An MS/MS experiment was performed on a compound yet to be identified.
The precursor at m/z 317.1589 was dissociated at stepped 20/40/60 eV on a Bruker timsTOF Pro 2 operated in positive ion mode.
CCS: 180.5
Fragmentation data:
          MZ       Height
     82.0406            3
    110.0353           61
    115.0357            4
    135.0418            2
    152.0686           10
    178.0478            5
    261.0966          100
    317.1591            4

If [M+H]+ is correct, the neutral compound is 317.1589 - 1.0073 = 316.1516 Da.
Taking C14H19F3N4O from the 38 candidates at 10 ppm (+1.7 ppm error, RDBE 6).
Annotated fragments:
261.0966 C10H12F3N4O+, loss of butene (C4H8)
178.0478 C7H7F3NO+, loss of C7H13N3
152.0686 C6H9F3N+, loss of C8H11N3O
115.0357 C6H5F2+, loss of C8H15FN4O
110.0353 C4H4N3O+, loss of C10H16F3N
Putative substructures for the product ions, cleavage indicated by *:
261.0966 *n1cc(NC(=O)N2CC=C(C(F)(F)F)CC2)cn1
178.0478 *C(=O)N1CC=C(C(F)(F)F)CC1
152.0686 *N1CC=C(C(F)(F)F)CC1
110.0353 *C(=O)Nc1cnn(*)c1
We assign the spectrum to N-(1-tert-butyl-1H-pyrazol-4-yl)-4-(trifluoromethyl)-1,2,3,6-tetrahydropyridine-1-carboxamide, formula C14H19F3N4O, SMILES CC(C)(C)n1cc(NC(=O)N2CC=C(C(F)(F)F)CC2)cn1.
